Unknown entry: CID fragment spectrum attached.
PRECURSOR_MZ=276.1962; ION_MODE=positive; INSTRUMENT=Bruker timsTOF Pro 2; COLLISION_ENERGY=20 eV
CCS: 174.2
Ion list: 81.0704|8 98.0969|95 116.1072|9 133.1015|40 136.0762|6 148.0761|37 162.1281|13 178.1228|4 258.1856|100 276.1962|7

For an [M+H]+ ion, the uncharged species has mass 276.1962 - 1.0073 = 275.1889 Da.
Mass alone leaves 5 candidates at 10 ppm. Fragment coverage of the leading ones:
C10H25N7S -1.1 ppm, 33%
C17H25NO2 +1.4 ppm, 100%
C14H26FNO3 -2.7 ppm, 36%
C12H26ClN5 +4.5 ppm, 48%
C10H22FN7O +7.0 ppm, 74%
Highest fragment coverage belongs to C17H25NO2, which deviates by +1.4 ppm and has RDBE 6.
Assign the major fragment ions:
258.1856 C17H24NO+, loss of water (H2O)
162.1281 C11H16N+, loss of C6H10O2
148.0761 C9H10NO+, loss of C8H16O
133.1015 C10H13+, loss of C7H13NO2
116.1072 C6H14NO+, loss of C11H12O
98.0969 C6H12N+, loss of C11H14O2
81.0704 C6H9+, loss of C11H17NO2
Cleaved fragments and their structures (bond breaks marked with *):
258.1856 *C1CCCC1CNC(=O)Cc1cccc(C(C)C)c1
148.0761 *CNC(=O)Cc1cccc(*)c1
133.1015 *Cc1cccc(C(C)C)c1
116.1072 *NCC1CCCC1O
The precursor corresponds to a C17H25NO2 species with structure C(C(=O)NCC1CCCC1O)c1cccc(C(C)C)c1.
